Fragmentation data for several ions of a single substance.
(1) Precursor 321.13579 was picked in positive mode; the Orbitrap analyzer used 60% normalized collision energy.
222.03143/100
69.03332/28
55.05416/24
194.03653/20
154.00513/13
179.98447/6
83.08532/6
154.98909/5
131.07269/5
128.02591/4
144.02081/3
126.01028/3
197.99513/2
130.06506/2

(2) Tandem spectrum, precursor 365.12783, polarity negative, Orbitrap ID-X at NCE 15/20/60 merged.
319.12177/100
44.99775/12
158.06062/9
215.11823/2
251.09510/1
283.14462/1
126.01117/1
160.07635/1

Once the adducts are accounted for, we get 320.1285 from 321.13579 as [M+H]+; 320.1296 from 365.12783 as [M+HCOO]-.
Question: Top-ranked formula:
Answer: C17H21ClN2O2
Question: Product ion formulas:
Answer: from the [M+HCOO]- precursor, 319.12177 C17H20ClN2O2-; 158.06062 C10H8NO-
Question: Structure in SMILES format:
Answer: O=C(NC1CCCCC1)c1cc(NC(=O)C2CC2)ccc1Cl
Question: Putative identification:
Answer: 2-chloro-N-cyclohexyl-5-[(cyclopropylcarbonyl)amino]benzamide
